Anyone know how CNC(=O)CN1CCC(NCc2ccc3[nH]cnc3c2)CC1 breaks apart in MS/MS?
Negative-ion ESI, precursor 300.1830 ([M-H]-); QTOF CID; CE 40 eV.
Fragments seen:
| m/z | rel. int. |
|---|---|
| 130.0532 | 100 |
| 131.0105 | 3 |
| 144.0585 | 14 |
| 186.1060 | 17 |
| 300.1817 | 9 |
CCS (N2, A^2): 194.3
